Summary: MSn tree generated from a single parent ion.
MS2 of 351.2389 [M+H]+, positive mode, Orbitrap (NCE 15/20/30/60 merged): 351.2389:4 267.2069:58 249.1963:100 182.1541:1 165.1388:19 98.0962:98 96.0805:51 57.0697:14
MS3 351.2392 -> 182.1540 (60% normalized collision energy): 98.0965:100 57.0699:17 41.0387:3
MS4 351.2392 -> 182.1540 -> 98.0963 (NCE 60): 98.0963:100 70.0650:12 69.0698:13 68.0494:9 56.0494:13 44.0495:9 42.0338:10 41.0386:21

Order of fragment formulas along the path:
C18H31N4O3+ -(C7H11N3O2)-> C11H20NO+ -(C5H8O)-> C6H12N+
1. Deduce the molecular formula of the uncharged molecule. C18H30N4O3
2. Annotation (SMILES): Cc1noc(C2CC(O)CN2CC2CCN(C(=O)CC(C)C)CC2)n1
